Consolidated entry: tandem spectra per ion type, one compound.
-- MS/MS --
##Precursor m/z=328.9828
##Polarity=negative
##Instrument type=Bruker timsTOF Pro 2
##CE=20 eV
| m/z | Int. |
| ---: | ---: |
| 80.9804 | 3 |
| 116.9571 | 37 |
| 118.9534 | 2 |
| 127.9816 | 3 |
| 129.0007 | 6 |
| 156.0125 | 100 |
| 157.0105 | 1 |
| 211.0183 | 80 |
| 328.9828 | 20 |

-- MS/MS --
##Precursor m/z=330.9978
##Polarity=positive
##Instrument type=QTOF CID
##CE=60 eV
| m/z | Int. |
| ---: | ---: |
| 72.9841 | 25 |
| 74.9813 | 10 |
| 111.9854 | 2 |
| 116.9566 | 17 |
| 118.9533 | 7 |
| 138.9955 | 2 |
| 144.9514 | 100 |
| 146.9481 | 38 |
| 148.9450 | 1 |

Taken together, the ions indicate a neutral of 329.9901 from 328.9828 as [M-H]-; 329.9905 from 330.9978 as [M+H]+.
1. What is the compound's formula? C12H11ClN2O3S2
2. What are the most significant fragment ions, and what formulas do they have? from the [M-H]- precursor, 211.0183 C8H7N2O3S-; 156.0125 C6H6NO2S-; 116.9571 C4H2ClS-; 80.9804 C4HS-
3. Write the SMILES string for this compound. CCOC(=O)c1csc(CNC(=O)c2ccc(Cl)s2)n1
